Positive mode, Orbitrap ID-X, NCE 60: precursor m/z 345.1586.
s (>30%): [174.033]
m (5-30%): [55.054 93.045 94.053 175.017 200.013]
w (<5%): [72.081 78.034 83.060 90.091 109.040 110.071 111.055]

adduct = [M+H]+
formula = C14H24N4O4S
fragments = 200.013 C6H6N3O3S+, 174.033 C5H8N3O2S+, 94.053 C5H6N2+, 93.045 C5H5N2+, 55.054 C4H7+
rdbe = 5
groups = alcohol; sulfonamide; urea; pyridine
smiles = CCC(CO)NC(=O)Nc1ccc(S(=O)(=O)NC(C)(C)C)cn1
